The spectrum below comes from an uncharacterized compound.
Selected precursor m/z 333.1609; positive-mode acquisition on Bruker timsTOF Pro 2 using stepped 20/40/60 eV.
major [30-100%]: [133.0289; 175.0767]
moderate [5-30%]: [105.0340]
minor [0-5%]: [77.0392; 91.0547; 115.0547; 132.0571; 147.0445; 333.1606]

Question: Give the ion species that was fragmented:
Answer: [M+H]+
Question: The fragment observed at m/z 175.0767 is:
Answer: C11H11O2+
Question: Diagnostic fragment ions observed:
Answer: 105.0340 = benzoyl, 77.0392 = phenyl
Question: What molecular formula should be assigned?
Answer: C21H20N2O2
Question: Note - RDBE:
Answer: 13
Question: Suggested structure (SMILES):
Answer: CC1(C)COc2c(C(=O)NC3(c4cccc(C#N)c4)CC3)cccc21
Question: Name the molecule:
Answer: N-[1-(3-cyanophenyl)cyclopropyl]-3,3-dimethyl-2,3-dihydro-1-benzofuran-7-carboxamide
